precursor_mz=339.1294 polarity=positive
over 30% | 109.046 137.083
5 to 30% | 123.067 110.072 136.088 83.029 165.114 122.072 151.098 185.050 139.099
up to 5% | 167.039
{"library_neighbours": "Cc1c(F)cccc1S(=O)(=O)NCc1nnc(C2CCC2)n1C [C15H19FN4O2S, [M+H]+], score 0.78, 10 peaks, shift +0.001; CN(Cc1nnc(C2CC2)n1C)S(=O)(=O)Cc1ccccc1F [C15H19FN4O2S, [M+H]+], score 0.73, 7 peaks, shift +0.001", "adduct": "[M+H]+", "formula": "C15H19FN4O2S", "fragments": "185.050 C6H9N4OS+; 167.039 C6H7N4S+; 151.098 C7H11N4+; 109.046 C7H6F+", "smiles": "Cn1c(CNS(=O)(=O)Cc2ccc(F)cc2)nnc1C1CCC1", "instrument": "Bruker timsTOF Pro 2", "collision_energy": "60 eV", "ccs": "176.6"}
